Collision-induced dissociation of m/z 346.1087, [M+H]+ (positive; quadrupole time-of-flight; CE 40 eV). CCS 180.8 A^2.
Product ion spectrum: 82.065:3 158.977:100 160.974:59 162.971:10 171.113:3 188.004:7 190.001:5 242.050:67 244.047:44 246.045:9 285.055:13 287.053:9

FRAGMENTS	285.055 C13H15Cl2N2O+; 242.050 C12H14Cl2N+; 188.004 C8H8Cl2N+; 158.977 C7H5Cl2+
FORMULA	C15H21Cl2N3O2
GROUPS	alcohol; tertiary amine; urea; benzene ring; piperidine; aryl chloride
SMILES	O=C(NCCO)NC1CCN(Cc2cc(Cl)cc(Cl)c2)CC1
